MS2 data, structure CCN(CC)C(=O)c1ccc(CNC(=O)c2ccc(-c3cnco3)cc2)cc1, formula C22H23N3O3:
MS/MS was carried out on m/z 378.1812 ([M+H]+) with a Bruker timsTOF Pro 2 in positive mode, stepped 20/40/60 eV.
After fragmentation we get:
major, over 30%: 91.0546 / 172.0398 / 190.1232 / 378.1826
moderate, 5 to 30%: 89.0386 / 90.0465 / 118.0417 / 119.0861 / 145.0657 / 162.1283 / 305.0919
minor, up to 5%: 72.0808
